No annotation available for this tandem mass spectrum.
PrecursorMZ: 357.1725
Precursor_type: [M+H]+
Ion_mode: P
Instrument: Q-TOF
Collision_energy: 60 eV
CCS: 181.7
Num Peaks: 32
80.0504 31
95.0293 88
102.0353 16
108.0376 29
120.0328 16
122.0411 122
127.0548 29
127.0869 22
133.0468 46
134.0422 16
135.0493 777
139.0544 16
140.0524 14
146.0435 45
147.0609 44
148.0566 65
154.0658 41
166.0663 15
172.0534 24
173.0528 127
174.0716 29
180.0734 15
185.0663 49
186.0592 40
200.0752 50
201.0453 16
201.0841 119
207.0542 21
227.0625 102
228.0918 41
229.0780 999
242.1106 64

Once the [M+H]+ adduct is accounted for, M = 357.1725 - 1.0073 = 356.1652 Da.
Formula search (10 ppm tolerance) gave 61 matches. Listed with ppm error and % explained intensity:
C19H21FN4O2 +1.0 ppm, 98%
C12H29N4O4PS +1.4 ppm, 87%
C9H19F3N10O2 +2.2 ppm, 88%
C12H18F2N10O +5.4 ppm, 98%
Fragment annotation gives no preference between C19H21FN4O2 and C12H18F2N10O; C19H21FN4O2 is the formula (+1.0 ppm, RDBE 11).
Main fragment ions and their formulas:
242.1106 C14H13FN3+, loss of C5H9NO2
229.0780 C13H10FN2O+, loss of C6H12N2O
227.0625 C13H8FN2O+, loss of C6H14N2O
201.0841 C12H10FN2+, loss of C7H12N2O2
200.0752 C12H9FN2+, loss of C7H13N2O2
186.0592 C11H7FN2+, loss of C8H15N2O2
185.0663 C12H8FN+, loss of C7H14N3O2
173.0528 C10H6FN2+, loss of C9H16N2O2
95.0293 C6H4F+, loss of C13H18N4O2
Pieces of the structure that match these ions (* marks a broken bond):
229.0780 *C(=O)c1nn(-c2ccccc2F)c2c1CCC2
227.0625 *C(=O)c1nn(-c2ccccc2F)c2c1CCC2
201.0841 *c1nn(-c2ccccc2F)c2c1CCC2
200.0752 *c1nn(-c2ccccc2F)c2c1CCC2
Best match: CN1CCCN(C(=O)c2nn(-c3ccccc3F)c3c2CCC3)CC1=O [C19H21FN4O2]
